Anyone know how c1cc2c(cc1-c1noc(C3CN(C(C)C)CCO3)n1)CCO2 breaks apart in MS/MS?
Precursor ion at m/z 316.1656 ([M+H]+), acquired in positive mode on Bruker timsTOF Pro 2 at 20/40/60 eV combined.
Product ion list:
strong (>30%): 128.1074 [C7H14NO+] 86.0607 [C4H8NO+] 316.1664 [C17H22N3O3+]
medium (5-30%): 161.0715 [C9H9N2O+]
weak (<5%): 154.0865
CCS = 187.1
